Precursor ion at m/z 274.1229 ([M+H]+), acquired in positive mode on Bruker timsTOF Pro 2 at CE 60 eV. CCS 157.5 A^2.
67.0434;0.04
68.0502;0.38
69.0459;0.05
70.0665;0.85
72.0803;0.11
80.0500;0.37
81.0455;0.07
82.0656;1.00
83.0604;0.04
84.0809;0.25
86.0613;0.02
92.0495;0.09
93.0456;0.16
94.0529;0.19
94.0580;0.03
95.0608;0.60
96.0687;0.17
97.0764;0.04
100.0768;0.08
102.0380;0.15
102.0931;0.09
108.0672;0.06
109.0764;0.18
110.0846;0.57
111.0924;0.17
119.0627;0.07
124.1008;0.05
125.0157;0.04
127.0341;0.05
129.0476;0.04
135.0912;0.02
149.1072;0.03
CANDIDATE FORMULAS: C8H20FN3O4S (-0.8 ppm), C11H19N3O3S (+3.3 ppm), C14H15F4N (+5.7 ppm), C8H17F2N3O5 (+7.3 ppm), C6H17F2N7OS (-9.9 ppm); 25 CHNOPSFCl formulas within 10 ppm
FORMULA: C11H19N3O3S
FRAGMENTS: 110.0846 C6H10N2+; 95.0608 C5H7N2+; 94.0529 C5H6N2+; 84.0809 C5H10N+; 82.0656 C5H8N+; 80.0500 C5H6N+; 70.0665 C4H8N+; 68.0502 C4H6N+
SMILES: CC(C)c1nc(S(=O)(=O)N(CCO)C2CC2)c[nH]1
